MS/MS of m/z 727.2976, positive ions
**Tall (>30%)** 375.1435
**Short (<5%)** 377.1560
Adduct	[2M+Na]+
Formula	C19H20N4O3
Instrument	Bruker timsTOF Pro 2
Collision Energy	40 eV
Ccs	261.1
